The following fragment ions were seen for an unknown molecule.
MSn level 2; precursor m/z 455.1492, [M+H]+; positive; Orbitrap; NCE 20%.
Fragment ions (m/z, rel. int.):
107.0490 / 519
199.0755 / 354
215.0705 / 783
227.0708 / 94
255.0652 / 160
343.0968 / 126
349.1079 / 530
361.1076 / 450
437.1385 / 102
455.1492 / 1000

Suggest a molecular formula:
C28H22O6
What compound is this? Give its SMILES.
Oc1ccc(C=Cc2cc(O)cc3c2C(c2cc(O)cc(O)c2)C(c2ccc(O)cc2)O3)cc1
State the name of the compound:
Epsilon-viniferin
